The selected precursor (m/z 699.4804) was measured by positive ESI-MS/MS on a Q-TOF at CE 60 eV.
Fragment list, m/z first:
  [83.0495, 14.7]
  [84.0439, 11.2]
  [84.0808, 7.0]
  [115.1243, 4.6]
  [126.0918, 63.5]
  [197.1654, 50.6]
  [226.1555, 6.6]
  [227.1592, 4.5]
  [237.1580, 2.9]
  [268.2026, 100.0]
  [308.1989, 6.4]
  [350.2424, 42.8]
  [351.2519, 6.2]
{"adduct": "[2M+H]+", "neutral_mass": "349.2365", "formula": "C19H31N3O3", "fragments": "268.2026 C14H26N3O2+; 197.1654 C11H21N2O+; 126.0918 C7H12NO+", "smiles": "CC1CC1C(=O)N(C)C1CCCN(C(=O)C2CCC(=O)N2C(C)C)C1"}
